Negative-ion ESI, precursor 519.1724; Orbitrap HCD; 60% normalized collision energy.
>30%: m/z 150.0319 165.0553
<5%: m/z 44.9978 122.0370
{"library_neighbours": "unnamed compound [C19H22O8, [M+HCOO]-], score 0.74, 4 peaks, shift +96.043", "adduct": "[M+HCOO]-", "formula": "C21H30O12", "fragments": "165.0553 C9H9O3-; 150.0319 C8H6O3-", "groups": "ketone; alcohol; methoxy; glycoside; benzene ring", "smiles": "COc1cc(C(C)=O)ccc1OC1OC(COC2OC(C)C(O)C(O)C2O)C(O)C(O)C1O", "name": "2-methoxy-4-acetylphenol 1-O-alpha-rhamnopyranosyl-(1''->6')-beta-glucopyranoside"}
